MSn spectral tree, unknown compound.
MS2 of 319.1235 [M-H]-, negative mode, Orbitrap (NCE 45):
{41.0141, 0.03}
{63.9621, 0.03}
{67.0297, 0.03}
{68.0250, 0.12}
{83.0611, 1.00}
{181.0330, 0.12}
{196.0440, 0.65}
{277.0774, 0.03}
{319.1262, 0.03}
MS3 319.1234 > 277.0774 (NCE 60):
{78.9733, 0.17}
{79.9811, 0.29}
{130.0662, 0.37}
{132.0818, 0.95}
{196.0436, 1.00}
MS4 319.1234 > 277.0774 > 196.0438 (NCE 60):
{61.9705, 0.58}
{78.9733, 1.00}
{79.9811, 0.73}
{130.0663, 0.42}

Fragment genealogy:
C15H19N4O2S- -(C3H6)-> C12H13N4O2S- -(C3H3N3)-> C9H10NO2S-
{"formula": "C15H20N4O2S", "smiles": "CC(C)n1ncnc1CNS(=O)(=O)c1ccc2c(c1)CCC2"}
